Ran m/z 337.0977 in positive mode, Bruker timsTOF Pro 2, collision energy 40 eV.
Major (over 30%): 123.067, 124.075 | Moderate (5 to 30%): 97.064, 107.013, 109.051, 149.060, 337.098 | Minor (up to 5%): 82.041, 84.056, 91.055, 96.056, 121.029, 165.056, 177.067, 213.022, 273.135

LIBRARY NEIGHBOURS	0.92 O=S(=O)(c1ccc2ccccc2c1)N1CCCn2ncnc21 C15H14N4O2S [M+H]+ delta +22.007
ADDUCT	[M+H]+
FORMULA	C14H16N4O4S
FRAGMENTS	149.060 C9H9O2+, 123.067 C5H7N4+, 109.051 C4H5N4+
GROUPS	sulfonamide, benzene ring
SMILES	O=S(=O)(c1ccc2c(c1)OCCCO2)N1CCCn2ncnc21
